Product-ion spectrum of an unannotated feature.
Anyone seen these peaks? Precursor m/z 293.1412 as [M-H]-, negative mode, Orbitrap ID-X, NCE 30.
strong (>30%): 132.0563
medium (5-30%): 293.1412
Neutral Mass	294.1481
Fragments	132.0563 C7H6N3-
Formula	C17H18N4O
Rdbe	11
Smiles	CC(CNC(=O)Nc1ccc2[nH]ncc2c1)c1ccccc1
